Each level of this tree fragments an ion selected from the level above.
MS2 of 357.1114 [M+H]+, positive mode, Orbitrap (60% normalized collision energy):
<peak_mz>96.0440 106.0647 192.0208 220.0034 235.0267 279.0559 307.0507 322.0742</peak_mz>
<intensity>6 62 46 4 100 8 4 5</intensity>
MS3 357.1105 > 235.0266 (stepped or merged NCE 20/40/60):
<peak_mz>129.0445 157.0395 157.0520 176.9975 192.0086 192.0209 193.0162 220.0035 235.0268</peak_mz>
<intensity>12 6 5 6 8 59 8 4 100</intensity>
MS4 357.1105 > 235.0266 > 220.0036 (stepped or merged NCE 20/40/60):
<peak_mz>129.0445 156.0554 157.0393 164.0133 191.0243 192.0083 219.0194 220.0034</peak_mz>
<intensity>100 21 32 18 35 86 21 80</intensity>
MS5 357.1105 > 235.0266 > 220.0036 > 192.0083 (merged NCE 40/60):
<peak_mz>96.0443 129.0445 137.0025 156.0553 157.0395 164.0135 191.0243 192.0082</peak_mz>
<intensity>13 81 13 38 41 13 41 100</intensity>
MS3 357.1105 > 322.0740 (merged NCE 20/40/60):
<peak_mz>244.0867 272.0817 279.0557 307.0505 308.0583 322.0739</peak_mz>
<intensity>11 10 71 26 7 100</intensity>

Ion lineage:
C18H18ClN4O2+ -(C7H10N2)-> C11H8ClN2O2+ -(CH3)-> C10H5ClN2O2+ -(CO)-> C9H5ClN2O+
C18H18ClN4O2+ -(H5NO)-> C18H13ClN3O+
Molecular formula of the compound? C18H17ClN4O2. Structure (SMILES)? COc1cc2c(NC(C)c3ccccn3)c(C(N)=O)cnc2cc1Cl. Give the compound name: (R)-7-chloro-6-methoxy-4-((1-(pyridin-2-yl)ethyl)amino)quinoline-3-carboxamide.
